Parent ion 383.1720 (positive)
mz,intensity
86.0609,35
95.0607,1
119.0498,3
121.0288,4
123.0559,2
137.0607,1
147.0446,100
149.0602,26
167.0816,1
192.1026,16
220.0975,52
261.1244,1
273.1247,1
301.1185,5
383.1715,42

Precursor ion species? [M+H]+. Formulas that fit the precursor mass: C10H26ClF3N8S (+1.4 ppm), C20H22N4O4 (+1.6 ppm), C12H27ClN8O2S (-5.0 ppm), C16H26N6OS2 (+9.9 ppm); 92 CHNOPSFCl formulas within 10 ppm. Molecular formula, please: C20H22N4O4. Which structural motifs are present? amide, benzene ring, pyrazole. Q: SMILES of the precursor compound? c1c(C)cnn1Cc1cc(C(=O)N(CC)CC2COc3ccccc3O2)no1. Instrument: Bruker timsTOF Pro 2. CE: 20 eV. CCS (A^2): 185.3.
